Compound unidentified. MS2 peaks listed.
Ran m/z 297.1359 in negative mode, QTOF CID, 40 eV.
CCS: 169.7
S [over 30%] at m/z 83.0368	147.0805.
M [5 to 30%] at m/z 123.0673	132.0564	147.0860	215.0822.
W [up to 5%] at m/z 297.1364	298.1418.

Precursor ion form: [M-H]-. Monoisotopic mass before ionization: 298.1430. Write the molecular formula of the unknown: C16H18N4O2. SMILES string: CC1(C(=O)Nc2nncn2C2CC2)CCOc2ccccc21.
